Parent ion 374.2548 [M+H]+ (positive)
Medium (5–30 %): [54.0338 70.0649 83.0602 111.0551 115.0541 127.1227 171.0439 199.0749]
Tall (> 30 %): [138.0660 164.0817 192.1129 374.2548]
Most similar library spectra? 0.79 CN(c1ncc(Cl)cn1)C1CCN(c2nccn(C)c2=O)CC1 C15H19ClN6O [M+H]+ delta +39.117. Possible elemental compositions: C20H39NOS2 (+0.6 ppm), C20H31N5O2 (-0.7 ppm), C11H33FN9O2P (-1.0 ppm), C12H33ClFN9O (-1.4 ppm), C15H31F4N5O (+2.8 ppm); 10 CHNOPSFCl formulas within 5 ppm. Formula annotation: C20H31N5O2. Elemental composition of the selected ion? C20H32N5O2+. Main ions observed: 192.1129 C10H14N3O+; 164.0817 C8H10N3O+; 138.0660 C6H8N3O+; 127.1227 C7H15N2+; 111.0551 C5H7N2O+. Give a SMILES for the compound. CCN1CCN(CC#CCOC2CCN(c3nccn(C)c3=O)CC2)CC1. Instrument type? Orbitrap ID-X, MSn scans merged into one pseudo-MS2. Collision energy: stepped or merged NCE 20/40/45/60.
